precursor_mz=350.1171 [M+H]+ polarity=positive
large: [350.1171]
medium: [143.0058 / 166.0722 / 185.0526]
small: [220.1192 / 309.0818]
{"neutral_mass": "349.1106", "candidate_formulas": "C16H17ClFN5O (-2.1 ppm), C19H15F4NO (+2.4 ppm), C9H22ClFN5O4P (+4.7 ppm); 47 CHNOPSFCl formulas within 5 ppm", "formula": "C16H17ClFN5O", "rdbe": "10", "smiles": "CC(C)C(Nc1nc2c(cnn2C)c(=O)[nH]1)c1ccc(Cl)cc1F", "instrument": "Orbitrap ID-X", "collision_energy": "NCE 15%"}
